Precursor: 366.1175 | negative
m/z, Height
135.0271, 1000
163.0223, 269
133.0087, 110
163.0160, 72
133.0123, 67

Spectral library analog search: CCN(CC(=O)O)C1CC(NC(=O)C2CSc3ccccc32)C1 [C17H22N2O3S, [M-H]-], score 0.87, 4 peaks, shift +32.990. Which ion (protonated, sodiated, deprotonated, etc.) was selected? [M-H]-. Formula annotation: C21H21NO3S. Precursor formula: C21H20NO3S-. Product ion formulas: 163.0223 C9H7OS-; 135.0271 C8H7S-; 133.0123 C8H5S-. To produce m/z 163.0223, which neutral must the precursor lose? C12H13NO2. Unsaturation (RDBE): 12. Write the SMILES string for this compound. O=C(C1CSc2ccccc21)N1CCC(C(=O)O)(c2ccccc2)CC1. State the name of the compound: 1-(2,3-dihydro-1-benzothiophene-3-carbonyl)-4-phenylpiperidine-4-carboxylic acid. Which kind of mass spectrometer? Bruker timsTOF Pro 2. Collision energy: 60 eV. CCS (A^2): 205.8.
